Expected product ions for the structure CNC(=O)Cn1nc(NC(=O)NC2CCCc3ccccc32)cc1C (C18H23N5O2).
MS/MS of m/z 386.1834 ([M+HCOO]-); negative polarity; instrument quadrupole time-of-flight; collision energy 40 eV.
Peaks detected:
mz,intensity
93.0461,22
95.0492,349
108.0572,670
110.0728,233
136.0518,64
136.0577,21
167.0944,999
193.0740,55
